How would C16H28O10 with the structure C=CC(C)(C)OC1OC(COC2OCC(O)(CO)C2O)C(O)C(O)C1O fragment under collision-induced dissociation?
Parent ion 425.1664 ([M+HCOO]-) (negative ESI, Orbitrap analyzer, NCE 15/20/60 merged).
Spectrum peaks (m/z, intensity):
[59.0135, 19] <C2H3O2->|[71.0135, 24] <C3H3O2->|[73.0291, 11] <C3H5O2->|[85.0291, 13] <C4H5O2->|[101.0240, 13] <C4H5O3->|[113.0241, 8] <C5H5O3->|[247.1175, 7] <C11H19O6->|[379.1585, 100] <C16H27O10->
